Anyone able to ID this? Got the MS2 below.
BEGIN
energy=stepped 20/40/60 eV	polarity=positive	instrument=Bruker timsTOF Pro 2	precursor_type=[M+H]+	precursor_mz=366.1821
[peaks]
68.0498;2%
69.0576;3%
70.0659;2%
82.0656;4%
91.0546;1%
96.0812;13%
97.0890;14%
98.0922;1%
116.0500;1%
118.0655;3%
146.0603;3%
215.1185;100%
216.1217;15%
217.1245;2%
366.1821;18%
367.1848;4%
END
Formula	C21H23N3O3
Groups	amide; methoxy; tertiary amine; nitrile; benzene ring; pyrrolidine
Smiles	COc1ccc(NC(=O)C2CCCN2CCOc2cccc(C#N)c2)cc1
